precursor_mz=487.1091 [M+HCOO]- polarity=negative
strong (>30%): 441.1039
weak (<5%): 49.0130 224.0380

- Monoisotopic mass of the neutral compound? 442.1111
- Neutral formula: C21H19FN4O4S
- Peak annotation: 441.1039 C21H18FN4O4S-, 224.0380 C10H10NO3S-
- SMILES: CC1(c2ccc(S(C)(=O)=O)cc2)NC(=O)N(Cc2ccn(-c3ccccc3F)n2)C1=O
- Instrument: Orbitrap ID-X
- Which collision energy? NCE 15%
